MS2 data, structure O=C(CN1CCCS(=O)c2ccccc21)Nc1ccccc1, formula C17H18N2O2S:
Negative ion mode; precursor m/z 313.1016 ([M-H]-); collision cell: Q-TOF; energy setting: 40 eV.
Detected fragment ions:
[74.991,4];[92.051,100];[100.021,4];[123.014,29];[124.023,35];[130.065,7];[130.071,4];[131.038,4];[134.007,96];[136.022,9];[136.026,12];[142.065,3];[148.020,5];[148.022,12];[174.035,6];[176.054,29]
CCS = 175.6
